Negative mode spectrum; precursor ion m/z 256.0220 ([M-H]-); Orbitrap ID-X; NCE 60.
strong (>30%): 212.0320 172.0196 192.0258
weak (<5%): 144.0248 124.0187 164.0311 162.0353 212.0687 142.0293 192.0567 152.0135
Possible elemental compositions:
C5H7F3N5O2P (+1.3 ppm), C11H6F3NO3 (-2.7 ppm), C8H7N3O7 (+3.4 ppm); 16 CHNOPSFCl formulas within 5 ppm
Predicted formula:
C11H6F3NO3
Which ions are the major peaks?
212.0320 C10H5F3NO-, 192.0258 C10H4F2NO-, 172.0196 C10H3FNO-
Compound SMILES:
O=C(O)c1c[nH]c2c(C(F)(F)F)cccc2c1=O
